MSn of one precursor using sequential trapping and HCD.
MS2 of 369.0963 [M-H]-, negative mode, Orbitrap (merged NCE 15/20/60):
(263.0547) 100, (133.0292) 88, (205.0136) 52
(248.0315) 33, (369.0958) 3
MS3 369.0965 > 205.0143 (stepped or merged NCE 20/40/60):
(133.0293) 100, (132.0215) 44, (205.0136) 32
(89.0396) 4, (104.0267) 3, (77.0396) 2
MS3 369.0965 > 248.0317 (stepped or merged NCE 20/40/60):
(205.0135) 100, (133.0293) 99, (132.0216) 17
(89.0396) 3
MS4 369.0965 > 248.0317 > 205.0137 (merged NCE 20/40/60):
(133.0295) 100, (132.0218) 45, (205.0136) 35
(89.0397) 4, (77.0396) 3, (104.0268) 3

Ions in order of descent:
C20H17O7- -(C10H12O2)-> C10H5O5-
C20H17O7- -(C8H9O)-> C12H8O6- -(C2H3O)-> C10H5O5-
What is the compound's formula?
C20H18O7
Class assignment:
Fatty acid esters
Output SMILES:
COC(=O)C1(Cc2ccc(O)cc2)OC(=O)C(OC)=C1c1ccc(O)cc1
What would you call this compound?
2-O-methylbutyrolactone II
Exam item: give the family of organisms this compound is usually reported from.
Trichocomaceae
